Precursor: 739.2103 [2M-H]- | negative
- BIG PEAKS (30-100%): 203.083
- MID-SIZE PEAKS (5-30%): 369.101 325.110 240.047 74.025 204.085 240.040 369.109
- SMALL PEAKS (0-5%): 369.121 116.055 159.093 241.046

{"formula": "C20H19ClN2O3", "precursor_ion": "C40H37Cl2N4O6-", "diagnostic_ions": "74.025 = glycinate", "smiles": "O=C(CCc1ccccc1Cl)NC(Cc1c[nH]c2ccccc12)C(=O)O", "instrument": "Bruker timsTOF Pro 2", "collision_energy": "60 eV", "ccs": "257.4"}
